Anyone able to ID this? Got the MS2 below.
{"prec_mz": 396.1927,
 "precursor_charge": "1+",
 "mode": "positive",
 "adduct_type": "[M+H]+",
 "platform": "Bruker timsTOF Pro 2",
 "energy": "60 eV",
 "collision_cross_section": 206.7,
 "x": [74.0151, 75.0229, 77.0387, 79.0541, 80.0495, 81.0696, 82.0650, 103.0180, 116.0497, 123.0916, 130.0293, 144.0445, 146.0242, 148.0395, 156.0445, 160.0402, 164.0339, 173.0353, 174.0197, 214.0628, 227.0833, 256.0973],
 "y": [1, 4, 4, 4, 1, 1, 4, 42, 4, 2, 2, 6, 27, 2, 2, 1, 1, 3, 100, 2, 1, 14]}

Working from [M+H]+: M = 396.1927 - 1.0073 = 395.1854 Da.
Tolerance 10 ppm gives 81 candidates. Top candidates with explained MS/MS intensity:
C15H25N9O2S +0.6 ppm, 100%
C22H25N3O4 +2.3 ppm, 100%
C17H26ClN7O2 +4.5 ppm, 100%
Result: C22H25N3O4 (+2.3 ppm, RDBE 12). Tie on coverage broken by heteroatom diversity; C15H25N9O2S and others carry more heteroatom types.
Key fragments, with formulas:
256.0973 C15H14NO3+, loss of C7H12N2O
174.0197 C9H4NO3+, loss of C13H22N2O
146.0242 C8H4NO2+, loss of C14H22N2O2
144.0445 C9H6NO+, loss of C13H20N2O3
103.0180 C7H3O+, loss of C15H23N3O3
The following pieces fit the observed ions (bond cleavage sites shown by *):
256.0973 *C(=O)c1ccc2c(c1)C(=O)N(C1CCCCC1)C2=O
174.0197 *C(=O)c1ccc2c(c1)C(=O)N(*)C2=O
146.0242 *c1ccc2c(c1)C(=O)N(*)C2=O
Formula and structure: C22H25N3O4; O=C1CC2CCC(CN1)N2C(=O)c1ccc2c(c1)C(=O)N(C1CCCCC1)C2=O
Stereochemistry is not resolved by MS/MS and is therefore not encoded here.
